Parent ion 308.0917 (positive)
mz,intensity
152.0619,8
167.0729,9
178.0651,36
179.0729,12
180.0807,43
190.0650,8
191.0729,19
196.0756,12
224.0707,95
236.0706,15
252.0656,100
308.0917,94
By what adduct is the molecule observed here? [M+H]+
Provide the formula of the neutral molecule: C18H13NO4
Assign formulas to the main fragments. 252.0656 C15H10NO3+; 236.0706 C15H10NO2+; 191.0729 C14H9N+; 190.0650 C14H8N+
Structural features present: carboxylic acid; benzene ring; pyridine
2D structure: O=C(O)c1cc(-c2ccc3c(c2)OCCO3)nc2ccccc12
Instrument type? Orbitrap ID-X, MSn scans merged into one pseudo-MS2
Which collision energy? stepped or merged NCE 20/40/60
